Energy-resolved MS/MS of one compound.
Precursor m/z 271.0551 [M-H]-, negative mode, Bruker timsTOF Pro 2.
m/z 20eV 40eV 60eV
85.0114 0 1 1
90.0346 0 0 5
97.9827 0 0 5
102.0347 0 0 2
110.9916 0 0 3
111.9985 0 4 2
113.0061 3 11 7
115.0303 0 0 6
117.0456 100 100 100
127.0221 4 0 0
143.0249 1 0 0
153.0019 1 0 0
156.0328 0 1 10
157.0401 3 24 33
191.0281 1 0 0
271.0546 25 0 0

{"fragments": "157.0401 C9H5N2O-, 117.0456 C7H5N2-, 113.0061 C5H5OS-", "formula": "C14H12N2O2S", "smiles": "Cc1occc1SCC(=O)Nc1ccc(C#N)cc1"}
